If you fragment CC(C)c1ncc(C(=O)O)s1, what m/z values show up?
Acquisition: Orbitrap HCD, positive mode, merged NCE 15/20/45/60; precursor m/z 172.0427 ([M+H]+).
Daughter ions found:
**Dominant** 172.042 [C7H10NO2S+]
**Intermediate** 58.995 112.021 [C5H6NS+] 113.029 [C5H7NS+] 156.011 [C6H6NO2S+]
**Minor** 86.006 [C3H4NS+] 128.053 [C6H10NS+] 157.019 [C6H7NO2S+]
